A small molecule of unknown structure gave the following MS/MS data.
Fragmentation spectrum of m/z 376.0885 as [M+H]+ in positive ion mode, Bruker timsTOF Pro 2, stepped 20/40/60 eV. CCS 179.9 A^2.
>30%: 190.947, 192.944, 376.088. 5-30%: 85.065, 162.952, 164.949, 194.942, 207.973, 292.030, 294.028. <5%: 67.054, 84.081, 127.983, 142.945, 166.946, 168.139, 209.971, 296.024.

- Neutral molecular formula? C17H20Cl2FNO3
- Structure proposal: O=C(c1cc(F)c(Cl)cc1Cl)N(CC1CCCO1)CC1CCCO1
